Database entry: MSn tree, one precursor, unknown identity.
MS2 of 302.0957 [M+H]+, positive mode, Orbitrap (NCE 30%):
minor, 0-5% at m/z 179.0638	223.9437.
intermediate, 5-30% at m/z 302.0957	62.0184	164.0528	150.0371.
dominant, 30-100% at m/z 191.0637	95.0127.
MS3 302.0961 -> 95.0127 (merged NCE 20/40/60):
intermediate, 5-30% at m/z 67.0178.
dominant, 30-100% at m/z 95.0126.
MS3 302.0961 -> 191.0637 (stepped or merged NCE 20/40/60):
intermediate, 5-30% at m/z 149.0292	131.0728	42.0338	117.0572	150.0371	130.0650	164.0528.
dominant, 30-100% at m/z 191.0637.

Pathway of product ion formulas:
C15H16N3O2S+ -(C10H13N3S)-> C5H3O2+
C15H16N3O2S+ -(C5H5NO2)-> C10H11N2S+
Formula: C15H15N3O2S. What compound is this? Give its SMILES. Cn1cc(-c2ccc(CCNC(=O)c3ccoc3)s2)cn1.
